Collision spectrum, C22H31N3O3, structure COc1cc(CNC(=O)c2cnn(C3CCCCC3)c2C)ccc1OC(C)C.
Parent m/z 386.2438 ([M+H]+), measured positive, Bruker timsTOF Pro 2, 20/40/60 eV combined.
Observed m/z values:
# tall (30-100%)
137.0606 [C8H9O2+]
# medium (5-30%)
386.2447 [C22H32N3O3+]; 191.1187 [C11H15N2O+]; 109.0404 [C5H5N2O+]; 179.1075 [C11H15O2+]; 122.0371 [C5H4N3O+]
# short (0-5%)
94.0423 [C4H4N3+]; 262.1188 [C13H16N3O3+]
CCS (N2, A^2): 210.4
